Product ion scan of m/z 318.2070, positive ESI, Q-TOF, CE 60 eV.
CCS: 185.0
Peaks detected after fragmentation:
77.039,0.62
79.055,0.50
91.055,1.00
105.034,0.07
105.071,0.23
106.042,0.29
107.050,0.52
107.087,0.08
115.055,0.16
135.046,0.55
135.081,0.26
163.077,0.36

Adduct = [M+H]+
Formula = C19H27NO3
Smiles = CCOc1cc(C(=O)N2CCC(C3CCOCC3)C2)ccc1C
Name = 1-(3-ethoxy-4-methylbenzoyl)-3-(oxan-4-yl)pyrrolidine
